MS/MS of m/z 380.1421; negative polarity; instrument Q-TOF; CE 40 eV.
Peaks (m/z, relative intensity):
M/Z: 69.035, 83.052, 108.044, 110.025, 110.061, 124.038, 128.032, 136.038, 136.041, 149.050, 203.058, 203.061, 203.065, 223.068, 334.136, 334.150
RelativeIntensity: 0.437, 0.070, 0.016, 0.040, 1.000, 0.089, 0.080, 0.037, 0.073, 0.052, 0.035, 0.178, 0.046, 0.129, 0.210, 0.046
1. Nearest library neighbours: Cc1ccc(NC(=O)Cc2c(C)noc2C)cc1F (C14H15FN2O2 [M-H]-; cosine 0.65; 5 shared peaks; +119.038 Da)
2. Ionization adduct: [M+HCOO]-
3. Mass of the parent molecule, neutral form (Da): 335.1445
4. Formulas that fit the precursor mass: C17H19F2N3O2 (-1.9 ppm), C11H24ClF2N3O4 (+4.6 ppm), C20H21N3S (-5.1 ppm), C13H15F2N9 (+6.1 ppm); 43 CHNOPSFCl formulas within 10 ppm
5. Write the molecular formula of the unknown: C17H19F2N3O2
6. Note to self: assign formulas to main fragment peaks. 334.136 C17H18F2N3O2-; 128.032 C6H4F2N-; 124.038 C6H6NO2-; 110.061 C6H8NO-; 69.035 C4H5O-
7. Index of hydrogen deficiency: 9
8. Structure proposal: N(C(=O)Cc1c(C)noc1C)C1CCN(c2ccc(F)cc2F)C1
